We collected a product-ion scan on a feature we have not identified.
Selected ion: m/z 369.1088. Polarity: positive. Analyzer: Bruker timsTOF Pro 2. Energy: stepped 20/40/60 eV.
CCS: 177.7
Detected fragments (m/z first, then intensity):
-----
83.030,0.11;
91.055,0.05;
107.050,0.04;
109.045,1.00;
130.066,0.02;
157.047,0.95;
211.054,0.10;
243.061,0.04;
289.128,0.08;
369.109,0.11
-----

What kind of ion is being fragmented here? [M+H]+
Top-ranked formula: C17H18F2N2O3S
Propose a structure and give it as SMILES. NS(=O)(=O)c1ccc2c(c1)N(Cc1ccccc1OC(F)F)CCC2
